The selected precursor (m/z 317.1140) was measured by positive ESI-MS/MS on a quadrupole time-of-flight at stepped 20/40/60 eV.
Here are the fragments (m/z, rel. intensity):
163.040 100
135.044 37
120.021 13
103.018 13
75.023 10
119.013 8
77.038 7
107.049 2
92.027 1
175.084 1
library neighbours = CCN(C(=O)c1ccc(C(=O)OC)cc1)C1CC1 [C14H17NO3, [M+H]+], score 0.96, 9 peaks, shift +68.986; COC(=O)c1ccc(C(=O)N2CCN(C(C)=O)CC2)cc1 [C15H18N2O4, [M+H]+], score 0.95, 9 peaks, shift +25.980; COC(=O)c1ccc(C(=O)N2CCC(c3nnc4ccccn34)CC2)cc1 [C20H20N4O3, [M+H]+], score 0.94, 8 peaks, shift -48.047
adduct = [M+H]+
formula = C16H16N2O5
fragments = 163.040 C9H7O3+; 135.044 C8H7O2+; 120.021 C7H4O2+; 103.018 C7H3O+; 75.023 C6H3+
rdbe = 10
name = methyl 3-[cyclopropyl(2,5-dioxopyrrolidin-3-yl)carbamoyl]benzoate
smiles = COC(=O)c1cccc(C(=O)N(C2CC2)C2CC(=O)NC2=O)c1
